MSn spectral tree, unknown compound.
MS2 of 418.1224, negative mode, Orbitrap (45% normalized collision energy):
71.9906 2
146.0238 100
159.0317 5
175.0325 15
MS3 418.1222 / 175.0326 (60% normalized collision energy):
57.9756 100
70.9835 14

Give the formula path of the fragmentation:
C23H20N3O3S-, minus C14H13NO3 gives C9H7N2S-
Question: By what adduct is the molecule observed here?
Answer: [M-H]-
Question: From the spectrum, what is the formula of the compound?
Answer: C23H21N3O3S
Question: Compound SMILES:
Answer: CC(C)CC(C(=O)Nc1nc(-c2ccccc2)cs1)N1C(=O)c2ccccc2C1=O
Question: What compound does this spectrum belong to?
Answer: 2-(1,3-dioxo-1,3-dihydro-2H-isoindol-2-yl)-4-methyl-N-(4-phenyl-1,3-thiazol-2-yl)pentanamide
